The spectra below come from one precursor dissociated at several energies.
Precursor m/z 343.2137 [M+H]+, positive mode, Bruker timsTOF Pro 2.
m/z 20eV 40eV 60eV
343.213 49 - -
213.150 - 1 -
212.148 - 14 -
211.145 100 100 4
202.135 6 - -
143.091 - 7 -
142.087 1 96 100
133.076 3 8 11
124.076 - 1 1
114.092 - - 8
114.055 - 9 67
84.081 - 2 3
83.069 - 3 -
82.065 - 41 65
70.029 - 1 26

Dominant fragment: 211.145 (C11H19N2O2+) at low energy, 142.087 (C7H12NO2+) at high energy.
{"fragments": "211.145 C11H19N2O2+; 142.087 C7H12NO2+; 133.076 C8H9N2+; 114.055 C5H8NO2+; 82.065 C5H8N+; 70.029 C3H4NO+", "formula": "C19H26N4O2", "smiles": "Cn1c(C2CCCN2CCC(=O)N2CCOCC2)nc2ccccc21"}
